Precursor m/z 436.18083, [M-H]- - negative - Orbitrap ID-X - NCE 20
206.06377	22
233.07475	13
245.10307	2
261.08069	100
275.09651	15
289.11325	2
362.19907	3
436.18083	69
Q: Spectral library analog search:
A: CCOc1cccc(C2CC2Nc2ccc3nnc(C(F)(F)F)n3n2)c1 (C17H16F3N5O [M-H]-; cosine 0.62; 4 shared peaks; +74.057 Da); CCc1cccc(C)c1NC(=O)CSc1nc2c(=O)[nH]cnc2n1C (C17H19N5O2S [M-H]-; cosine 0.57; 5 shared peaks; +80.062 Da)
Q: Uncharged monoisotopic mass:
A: 437.1885
Q: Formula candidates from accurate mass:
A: C17H34F3NO4S2 (-0.1 ppm), C23H27N5O2S (-1.0 ppm), C14H33ClFN5O5S (+1.4 ppm), C17H33Cl2N7S (-3.2 ppm); 76 CHNOPSFCl formulas within 5 ppm
Q: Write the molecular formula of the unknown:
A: C23H27N5O2S
Q: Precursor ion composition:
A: C23H26N5O2S-
Q: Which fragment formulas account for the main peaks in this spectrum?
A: 275.09651 C13H15N4OS-; 261.08069 C12H13N4OS-; 206.06377 C11H12NOS-
Q: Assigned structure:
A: CCc1cccc(C)c1NC(=O)CSc1nnc(CNC(=O)c2cccc(C)c2)n1C
